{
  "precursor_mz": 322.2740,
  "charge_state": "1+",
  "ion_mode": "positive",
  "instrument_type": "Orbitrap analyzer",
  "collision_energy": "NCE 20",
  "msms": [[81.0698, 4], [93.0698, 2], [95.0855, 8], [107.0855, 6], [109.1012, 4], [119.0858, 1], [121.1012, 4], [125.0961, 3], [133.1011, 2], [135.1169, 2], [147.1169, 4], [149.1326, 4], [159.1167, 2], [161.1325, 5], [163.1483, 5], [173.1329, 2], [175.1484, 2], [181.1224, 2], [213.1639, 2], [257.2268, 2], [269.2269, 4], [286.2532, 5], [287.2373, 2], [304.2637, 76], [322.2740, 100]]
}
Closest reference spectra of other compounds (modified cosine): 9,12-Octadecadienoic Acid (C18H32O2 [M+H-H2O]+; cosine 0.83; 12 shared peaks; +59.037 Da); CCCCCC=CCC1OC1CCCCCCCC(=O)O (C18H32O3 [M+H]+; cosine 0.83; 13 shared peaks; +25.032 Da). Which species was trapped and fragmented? [M+H]+. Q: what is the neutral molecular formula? C20H35NO2. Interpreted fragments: 304.2637 C20H34NO+; 286.2532 C20H32N+; 163.1483 C12H19+; 161.1325 C12H17+; 149.1326 C11H17+; 147.1169 C11H15+; 107.0855 C8H11+; 95.0855 C7H11+. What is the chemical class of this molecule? Organic oxygen compounds / Organooxygen compounds. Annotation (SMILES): C=C1CCC2C(CN)C(C3(C)CCC(O)CC3CO)CCC12C. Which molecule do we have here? rosiptor.
